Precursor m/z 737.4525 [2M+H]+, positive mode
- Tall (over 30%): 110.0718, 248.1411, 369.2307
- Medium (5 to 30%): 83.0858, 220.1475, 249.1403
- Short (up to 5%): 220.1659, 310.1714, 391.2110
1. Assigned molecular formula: C21H28N4O2
2. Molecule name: 2-(cyclohexylformamido)-3-(1H-imidazol-4-yl)-N-[(4-methylphenyl)methyl]propanamide
3. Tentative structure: Cc1ccc(CNC(=O)C(Cc2c[nH]cn2)NC(=O)C2CCCCC2)cc1
4. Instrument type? Bruker timsTOF Pro 2
5. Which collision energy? 20/40/60 eV combined
6. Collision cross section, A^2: 278.2
